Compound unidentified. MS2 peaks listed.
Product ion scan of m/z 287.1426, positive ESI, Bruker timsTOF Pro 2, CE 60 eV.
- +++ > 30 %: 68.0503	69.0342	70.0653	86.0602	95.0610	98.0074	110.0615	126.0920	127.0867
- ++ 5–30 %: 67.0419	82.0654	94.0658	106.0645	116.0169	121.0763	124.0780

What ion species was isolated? [M+H]+
Based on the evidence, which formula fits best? C13H22N2O3S
Any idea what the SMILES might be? O=C1CCCN1C1CCN(S(=O)(=O)CC2CCC2)C1
